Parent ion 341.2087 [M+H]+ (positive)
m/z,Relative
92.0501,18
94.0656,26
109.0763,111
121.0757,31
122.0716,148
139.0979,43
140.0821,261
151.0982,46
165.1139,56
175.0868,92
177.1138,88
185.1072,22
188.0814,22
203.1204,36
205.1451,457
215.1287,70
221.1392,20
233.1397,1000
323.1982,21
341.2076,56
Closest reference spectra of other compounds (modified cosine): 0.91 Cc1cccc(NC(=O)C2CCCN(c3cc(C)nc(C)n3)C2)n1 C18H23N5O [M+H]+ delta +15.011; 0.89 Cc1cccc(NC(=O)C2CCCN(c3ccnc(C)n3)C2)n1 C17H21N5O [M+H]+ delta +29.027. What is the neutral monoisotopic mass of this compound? 340.2012. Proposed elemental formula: C18H24N6O. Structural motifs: amide, pyridine, piperidine, pyrimidine. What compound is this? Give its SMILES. Cc1ccc(NC(=O)C2CCCN(c3ccnc(N(C)C)n3)C2)nc1. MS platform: Bruker timsTOF Pro 2. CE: 40 eV. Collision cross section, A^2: 180.1.
